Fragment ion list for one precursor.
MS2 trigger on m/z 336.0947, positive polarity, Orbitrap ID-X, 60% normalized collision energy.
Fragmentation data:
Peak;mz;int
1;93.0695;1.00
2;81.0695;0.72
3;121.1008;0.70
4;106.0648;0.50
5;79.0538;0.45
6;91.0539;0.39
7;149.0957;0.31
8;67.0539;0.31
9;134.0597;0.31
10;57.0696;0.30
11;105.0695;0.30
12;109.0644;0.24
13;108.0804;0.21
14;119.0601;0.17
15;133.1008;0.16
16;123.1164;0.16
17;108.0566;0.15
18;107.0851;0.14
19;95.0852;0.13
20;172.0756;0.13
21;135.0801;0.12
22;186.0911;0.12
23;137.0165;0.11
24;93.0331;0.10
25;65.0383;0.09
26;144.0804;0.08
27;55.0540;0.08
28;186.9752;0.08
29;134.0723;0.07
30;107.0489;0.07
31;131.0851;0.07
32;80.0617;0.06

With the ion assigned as [M+H]+, the free molecule has mass 336.0947 - 1.0073 = 335.0874.
The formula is C17H22BrNO (-3.1 ppm, RDBE 7).
Given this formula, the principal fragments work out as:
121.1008 C9H13+, loss of C8H10BrNO
106.0648 C7H8N+, loss of C10H15BrO
93.0695 C7H9+, loss of C10H14BrNO
81.0695 C6H9+, loss of C11H14BrNO
79.0538 C6H7+, loss of C11H16BrNO
Matched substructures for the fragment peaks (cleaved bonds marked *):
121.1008 *C1C2(*)CCC1(C)C2(C)C
106.0648 *Nc1cccc(C)c1
93.0695 *c1cccc(C)c1
79.0538 *c1cccc(*)c1
Structure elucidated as BrC1C2(C)CCC1(C(=O)Nc1cccc(C)c1)C2(C)C; its formula is C17H22BrNO.
